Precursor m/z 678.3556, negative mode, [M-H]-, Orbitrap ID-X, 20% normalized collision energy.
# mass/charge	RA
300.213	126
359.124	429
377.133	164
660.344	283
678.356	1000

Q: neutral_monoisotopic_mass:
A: 679.3653
Q: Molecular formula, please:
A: C30H49N9O9
Q: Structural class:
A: Organic acids and derivatives > Carboxylic acids and derivatives > Amino acids, peptides, and analogues
Q: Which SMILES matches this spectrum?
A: CC(C)C(NC(=O)C(CC(=O)O)NC(=O)C(CCCCN)NC(=O)C(N)CCCN=C(N)N)C(=O)NC(Cc1ccc(O)cc1)C(=O)O
Q: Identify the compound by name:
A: Thymopentin
